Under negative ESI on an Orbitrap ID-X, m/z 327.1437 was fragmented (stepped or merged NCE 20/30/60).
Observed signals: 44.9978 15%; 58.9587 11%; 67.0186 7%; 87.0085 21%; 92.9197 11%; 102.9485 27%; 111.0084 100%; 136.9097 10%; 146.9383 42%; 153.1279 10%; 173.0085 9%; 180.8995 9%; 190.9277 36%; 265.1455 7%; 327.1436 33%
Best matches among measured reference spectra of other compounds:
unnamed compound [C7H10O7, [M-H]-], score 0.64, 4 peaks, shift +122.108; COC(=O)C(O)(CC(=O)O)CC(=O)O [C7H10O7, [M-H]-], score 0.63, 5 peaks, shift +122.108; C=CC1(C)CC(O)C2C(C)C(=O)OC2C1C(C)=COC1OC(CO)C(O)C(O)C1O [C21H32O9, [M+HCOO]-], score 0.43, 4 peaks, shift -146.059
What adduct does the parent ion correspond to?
[M-H]-
Which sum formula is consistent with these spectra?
C16H24O7
Which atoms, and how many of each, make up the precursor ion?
C16H23O7-
Which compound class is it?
Lipids and lipid-like molecules > Prenol lipids > Monoterpenoids
Canonical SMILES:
CC1(C)C2CCC1(C)C(OC(=O)CC(O)(CC(=O)O)C(=O)O)C2
